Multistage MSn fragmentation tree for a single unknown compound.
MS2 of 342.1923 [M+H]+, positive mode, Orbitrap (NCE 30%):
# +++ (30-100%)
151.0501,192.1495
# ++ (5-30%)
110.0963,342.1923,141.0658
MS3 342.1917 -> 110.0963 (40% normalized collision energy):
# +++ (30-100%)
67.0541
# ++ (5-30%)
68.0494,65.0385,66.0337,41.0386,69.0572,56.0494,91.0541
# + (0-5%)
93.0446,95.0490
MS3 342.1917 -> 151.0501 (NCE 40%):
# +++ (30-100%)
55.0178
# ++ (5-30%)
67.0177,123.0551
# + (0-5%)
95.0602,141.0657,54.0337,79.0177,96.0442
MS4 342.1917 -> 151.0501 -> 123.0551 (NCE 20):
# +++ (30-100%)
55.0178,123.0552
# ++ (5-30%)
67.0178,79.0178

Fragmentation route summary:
C18H24N5O2+ -(C11H12N4O2)-> C7H12N+
C18H24N5O2+ -(C11H17N3)-> C7H7N2O2+ -(CO)-> C6H7N2O+
Formula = C18H23N5O2
Smiles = Cc1cnn(C2CC3CCC(C2)N3C(=O)Cn2cnc(C)cc2=O)c1
